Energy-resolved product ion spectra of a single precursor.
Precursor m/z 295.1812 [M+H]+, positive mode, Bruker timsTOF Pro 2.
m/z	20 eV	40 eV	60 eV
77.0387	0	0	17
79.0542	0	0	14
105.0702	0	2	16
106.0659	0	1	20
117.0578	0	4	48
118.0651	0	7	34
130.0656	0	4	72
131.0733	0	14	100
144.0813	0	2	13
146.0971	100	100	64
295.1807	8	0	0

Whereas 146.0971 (C10H12N+) is the most intense fragment under gentle conditions, 131.0733 (C9H9N+) prevails under harsh ones.
Q: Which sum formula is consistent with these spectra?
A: C19H22N2O
Q: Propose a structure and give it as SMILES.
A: CCc1ccc(NC(=O)C2CC(C)Nc3ccccc32)cc1
Q: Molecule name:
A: N-(4-ethylphenyl)-2-methyl-1,2,3,4-tetrahydroquinoline-4-carboxamide
